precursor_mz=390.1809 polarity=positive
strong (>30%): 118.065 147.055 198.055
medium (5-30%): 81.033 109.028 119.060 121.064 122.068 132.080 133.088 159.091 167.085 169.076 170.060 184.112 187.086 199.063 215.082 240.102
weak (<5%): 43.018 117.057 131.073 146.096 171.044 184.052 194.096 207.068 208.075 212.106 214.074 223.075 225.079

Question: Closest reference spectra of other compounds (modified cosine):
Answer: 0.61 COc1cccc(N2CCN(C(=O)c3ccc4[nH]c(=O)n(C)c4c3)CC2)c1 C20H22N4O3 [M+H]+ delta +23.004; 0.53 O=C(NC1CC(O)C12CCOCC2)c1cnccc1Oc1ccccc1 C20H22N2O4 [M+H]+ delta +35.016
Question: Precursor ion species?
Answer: [M+H]+
Question: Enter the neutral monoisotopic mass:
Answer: 389.1739
Question: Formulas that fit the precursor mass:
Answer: C23H23N3O3 (-0.8 ppm), C13H29F2N5O2S2 (+1.4 ppm), C16H23N9OS (-2.6 ppm), C18H32ClN3S2 (+2.6 ppm), C17H29Cl2N5O (-3.3 ppm); 45 CHNOPSFCl formulas within 5 ppm
Question: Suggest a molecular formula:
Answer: C23H23N3O3
Question: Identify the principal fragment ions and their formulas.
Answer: 198.055 C12H8NO2+; 147.055 C8H7N2O+; 118.065 C8H8N+
Question: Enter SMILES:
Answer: CC(=O)Nc1ccc(NC(=O)c2ccoc2CN2c3ccccc3CC2C)cc1
Question: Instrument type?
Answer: Orbitrap ID-X
Question: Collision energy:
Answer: NCE 60
